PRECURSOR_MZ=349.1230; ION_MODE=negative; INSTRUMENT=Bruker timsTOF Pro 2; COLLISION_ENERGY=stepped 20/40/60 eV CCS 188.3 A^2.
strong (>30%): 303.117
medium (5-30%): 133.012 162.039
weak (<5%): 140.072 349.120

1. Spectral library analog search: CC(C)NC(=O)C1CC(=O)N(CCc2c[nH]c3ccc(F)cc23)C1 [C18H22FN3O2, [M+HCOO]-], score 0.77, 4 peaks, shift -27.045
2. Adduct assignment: [M+HCOO]-
3. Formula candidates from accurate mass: C16H20N2O2S (+0.8 ppm), C13H24ClF3S (+2.8 ppm), C21H17FO (-5.1 ppm), C11H20F4N2OS (+5.1 ppm); 42 CHNOPSFCl formulas within 10 ppm
4. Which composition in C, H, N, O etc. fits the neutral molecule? C16H20N2O2S
5. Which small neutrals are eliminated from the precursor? CH2O2 (formic acid from the adduct) to 303.117
6. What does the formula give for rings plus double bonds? 8
7. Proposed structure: C1(NC(=O)NCc2cc3ccccc3s2)CCCC(O)C1
8. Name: 3-[(1-benzothiophen-2-yl)methyl]-1-(3-hydroxycyclohexyl)urea
